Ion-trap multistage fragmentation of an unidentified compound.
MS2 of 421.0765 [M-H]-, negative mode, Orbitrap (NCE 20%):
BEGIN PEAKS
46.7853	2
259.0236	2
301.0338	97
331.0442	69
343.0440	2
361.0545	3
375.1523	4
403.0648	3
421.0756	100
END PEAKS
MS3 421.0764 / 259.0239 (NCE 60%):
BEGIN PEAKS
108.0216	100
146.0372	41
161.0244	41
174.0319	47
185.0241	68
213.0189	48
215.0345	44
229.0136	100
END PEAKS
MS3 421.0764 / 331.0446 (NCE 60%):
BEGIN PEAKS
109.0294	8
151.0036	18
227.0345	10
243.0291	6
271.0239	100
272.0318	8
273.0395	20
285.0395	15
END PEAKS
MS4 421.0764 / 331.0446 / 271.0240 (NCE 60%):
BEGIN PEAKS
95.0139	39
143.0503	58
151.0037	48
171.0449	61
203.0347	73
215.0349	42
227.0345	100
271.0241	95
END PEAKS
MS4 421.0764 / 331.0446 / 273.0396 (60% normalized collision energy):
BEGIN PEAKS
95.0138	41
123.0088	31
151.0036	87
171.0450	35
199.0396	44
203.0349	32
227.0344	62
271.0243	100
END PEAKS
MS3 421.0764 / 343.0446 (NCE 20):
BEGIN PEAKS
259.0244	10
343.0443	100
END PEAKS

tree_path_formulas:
C19H17O11-, minus C6H10O5 gives C13H7O6-
C19H17O11-, minus C3H6O3 gives C16H11O8-, minus C2H4O2 gives C14H7O6-
C19H17O11-, minus C3H6O3 gives C16H11O8-, minus C2H2O2 gives C14H9O6-
C19H17O11-, minus C2H6O3 gives C17H11O8-
Q: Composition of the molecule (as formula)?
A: C19H18O11
Q: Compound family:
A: Organoheterocyclic compounds > Benzopyrans > 1-benzopyrans
Q: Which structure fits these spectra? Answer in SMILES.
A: c12c(O)cc(O)c(C3OC(CO)C(O)C(O)C3O)c1oc1cc(O)c(O)cc1c2=O
Q: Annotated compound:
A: Isomangiferin
Q: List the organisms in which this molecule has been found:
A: Iris domestica, Mangifera indica, Hypericum sikokumontanum, Hypericum maculatum and 50 more
